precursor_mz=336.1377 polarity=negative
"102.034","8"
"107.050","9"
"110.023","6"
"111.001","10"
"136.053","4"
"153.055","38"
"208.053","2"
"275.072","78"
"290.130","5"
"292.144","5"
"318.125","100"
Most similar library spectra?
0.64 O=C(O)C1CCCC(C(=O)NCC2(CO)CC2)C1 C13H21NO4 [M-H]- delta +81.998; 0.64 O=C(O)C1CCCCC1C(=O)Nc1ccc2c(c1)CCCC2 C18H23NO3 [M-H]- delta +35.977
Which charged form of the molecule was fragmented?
[M-H]-
Candidate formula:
C18H24ClNO3
In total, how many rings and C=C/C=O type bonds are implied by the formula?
7
Connectivity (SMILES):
CC(C)C(NC(=O)C1CCC(C(=O)O)CC1)c1ccc(Cl)cc1
Annotated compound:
4-{[1-(4-chlorophenyl)-2-methylpropyl]carbamoyl}cyclohexane-1-carboxylic acid
MS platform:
Bruker timsTOF Pro 2
Collision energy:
40 eV
Collision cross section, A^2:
192.5
